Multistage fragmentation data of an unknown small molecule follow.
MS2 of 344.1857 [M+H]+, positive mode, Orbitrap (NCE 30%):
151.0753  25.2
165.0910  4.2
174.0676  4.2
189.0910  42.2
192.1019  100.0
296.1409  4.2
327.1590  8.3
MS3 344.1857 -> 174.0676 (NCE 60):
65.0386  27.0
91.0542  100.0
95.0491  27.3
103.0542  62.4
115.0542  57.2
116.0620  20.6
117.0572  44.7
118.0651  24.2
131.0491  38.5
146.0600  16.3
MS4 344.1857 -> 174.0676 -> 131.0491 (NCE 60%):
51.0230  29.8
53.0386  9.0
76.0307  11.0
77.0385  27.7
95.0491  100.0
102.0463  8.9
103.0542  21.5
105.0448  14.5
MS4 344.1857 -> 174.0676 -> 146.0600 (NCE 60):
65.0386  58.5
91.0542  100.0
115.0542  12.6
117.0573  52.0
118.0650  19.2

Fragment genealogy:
C20H26NO4+ -(C9H16NO2)-> C11H10O2+ -(C2H3O)-> C9H7O+
Question: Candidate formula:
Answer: C20H25NO4
Question: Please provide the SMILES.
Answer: COc1ccc(CC2NCCc3cc(OC)c(OC)cc32)cc1OC
Question: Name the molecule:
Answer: Tetrahydropapaverine
